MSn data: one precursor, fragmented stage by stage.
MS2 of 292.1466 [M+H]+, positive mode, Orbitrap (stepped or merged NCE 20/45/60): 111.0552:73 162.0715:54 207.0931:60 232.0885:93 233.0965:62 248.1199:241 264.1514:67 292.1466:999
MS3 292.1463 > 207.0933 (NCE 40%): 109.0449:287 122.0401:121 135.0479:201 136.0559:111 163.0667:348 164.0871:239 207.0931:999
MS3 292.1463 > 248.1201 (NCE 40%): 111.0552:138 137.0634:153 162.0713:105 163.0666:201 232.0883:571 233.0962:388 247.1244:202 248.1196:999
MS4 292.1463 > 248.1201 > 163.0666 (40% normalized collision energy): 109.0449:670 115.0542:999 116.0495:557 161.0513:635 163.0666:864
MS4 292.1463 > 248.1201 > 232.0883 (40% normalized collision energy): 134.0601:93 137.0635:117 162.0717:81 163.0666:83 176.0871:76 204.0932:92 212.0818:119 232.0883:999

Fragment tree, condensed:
C15H19FN3O2+ -(C4H7NO)-> C11H12FN2O+
C15H19FN3O2+ -(C2H4O)-> C13H15FN3O+ -(C4H7NO)-> C9H8FN2+
C15H19FN3O2+ -(C2H4O)-> C13H15FN3O+ -(CH4)-> C12H11FN3O+
- What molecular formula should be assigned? C15H18FN3O2
- Resolved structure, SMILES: CC1CC(=O)NN=C1c1ccc(N2CCOCC2)c(F)c1
